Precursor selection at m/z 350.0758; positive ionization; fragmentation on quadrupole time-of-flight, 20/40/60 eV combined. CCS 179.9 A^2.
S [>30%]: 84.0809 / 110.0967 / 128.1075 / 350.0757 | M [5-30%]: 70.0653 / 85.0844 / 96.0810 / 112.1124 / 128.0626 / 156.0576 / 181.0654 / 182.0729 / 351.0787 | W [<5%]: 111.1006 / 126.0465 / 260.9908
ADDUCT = [M+H]+
PRECURSOR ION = C17H21BrNO2+
DIAGNOSTIC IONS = 70.0653 = pyrrolinium (proline/pyrrolidine immonium)
FORMULA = C17H20BrNO2
RDBE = 8
GROUPS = alcohol, tertiary amine, benzene ring, pyrrolidine, aryl bromide
SMILES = OC(COc1ccc2cc(Br)ccc2c1)CN1CCCC1
NAME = 1-[(6-bromonaphthalen-2-yl)oxy]-3-(pyrrolidin-1-yl)propan-2-ol
